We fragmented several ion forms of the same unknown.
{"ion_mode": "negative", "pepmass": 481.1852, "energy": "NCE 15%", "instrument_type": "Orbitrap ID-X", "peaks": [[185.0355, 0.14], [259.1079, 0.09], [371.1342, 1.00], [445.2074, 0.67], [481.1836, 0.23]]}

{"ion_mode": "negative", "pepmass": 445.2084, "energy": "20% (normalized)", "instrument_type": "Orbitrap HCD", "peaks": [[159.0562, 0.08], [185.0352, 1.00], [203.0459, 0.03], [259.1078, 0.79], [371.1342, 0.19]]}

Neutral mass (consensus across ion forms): 446.2158 from 481.1852 as [M+Cl]-; 446.2157 from 445.2084 as [M-H]-
FORMULA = C22H30N4O6
FRAGMENTS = from the [M-H]- precursor, 371.1342 C18H19N4O5-; 259.1078 C14H15N2O3-; 185.0352 C10H5N2O2-; 159.0562 C9H7N2O-
CLASS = Benzene and substituted derivatives / Phenylcarbamic acid esters
SMILES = CC(C)(C)OC(=O)Nc1ccc(-c2cc(C(=O)NCCCCCCC(=O)NO)no2)cc1
